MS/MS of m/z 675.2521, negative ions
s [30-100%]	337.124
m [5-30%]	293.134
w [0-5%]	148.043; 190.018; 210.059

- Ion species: [2M-H]-
- What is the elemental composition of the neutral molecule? C16H22N2O4S
- Which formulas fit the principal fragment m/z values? 148.043 C5H10NO2S-
- Translate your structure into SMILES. CC1CN(S(=O)(=O)N2CCC(C(=O)O)CC2)C1c1ccccc1
- MS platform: Bruker timsTOF Pro 2
- Collision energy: 40 eV
- CCS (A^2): 248.7
